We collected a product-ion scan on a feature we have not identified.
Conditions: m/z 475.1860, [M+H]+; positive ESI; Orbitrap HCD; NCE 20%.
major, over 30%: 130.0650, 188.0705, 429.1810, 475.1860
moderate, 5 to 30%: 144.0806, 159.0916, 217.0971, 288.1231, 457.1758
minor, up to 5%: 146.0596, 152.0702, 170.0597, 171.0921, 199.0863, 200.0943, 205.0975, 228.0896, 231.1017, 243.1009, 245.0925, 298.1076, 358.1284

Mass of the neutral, [M+H]+ basis: 475.1860 - 1.0073 = 474.1787 Da
A 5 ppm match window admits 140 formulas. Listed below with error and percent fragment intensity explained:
C25H28F2N2O3S -0.3 ppm, 100%
C27H26N2O6 -0.8 ppm, 100%
C18H28FN6O6P -1.0 ppm, 100%
C22H27ClN6O4 +1.0 ppm, 100%
C19H28ClFN6O5 -1.4 ppm, 100%
Coverage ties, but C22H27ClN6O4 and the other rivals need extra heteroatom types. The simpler C27H26N2O6 is right (-0.8 ppm; RDBE 16).
Diagnostic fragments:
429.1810 C26H25N2O4+, loss of formic acid (or H2O + CO) (CH2O2)
288.1231 C16H18NO4+, loss of C11H9NO2
188.0705 C11H10NO2+, loss of C16H17NO4
159.0916 C10H11N2+, loss of C17H16O6; tryptophan immonium
130.0650 C9H8N+, loss of C18H19NO6; indolylmethyl (quinolinium)
Which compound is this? EiM07-17243, C27H26N2O6, SMILES Cc1c(OCC(=O)NC(Cc2c[nH]c3ccccc23)C(=O)O)ccc2c3c(c(=O)oc12)CCCC3.
The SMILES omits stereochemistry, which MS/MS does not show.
